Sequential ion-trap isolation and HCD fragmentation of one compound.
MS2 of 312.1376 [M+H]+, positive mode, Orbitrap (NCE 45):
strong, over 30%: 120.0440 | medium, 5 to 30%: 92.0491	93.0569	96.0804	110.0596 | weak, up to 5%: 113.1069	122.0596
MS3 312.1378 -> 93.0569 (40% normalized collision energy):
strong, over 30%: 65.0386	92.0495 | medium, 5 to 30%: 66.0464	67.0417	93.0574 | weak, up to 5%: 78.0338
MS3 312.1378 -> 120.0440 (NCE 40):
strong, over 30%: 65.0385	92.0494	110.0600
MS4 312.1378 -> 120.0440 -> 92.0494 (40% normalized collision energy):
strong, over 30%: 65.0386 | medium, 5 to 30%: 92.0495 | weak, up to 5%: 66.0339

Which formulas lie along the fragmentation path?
C14H22N3O3S+ -(C8H15N2O3S)-> C6H7N+
C14H22N3O3S+ -(C7H16N2O2S)-> C7H6NO+ -(CO)-> C6H6N+
Which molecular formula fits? C14H21N3O3S. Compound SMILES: S(C)(=O)(=O)N1CCC(CNC(=O)c2cccnc2C)CC1.
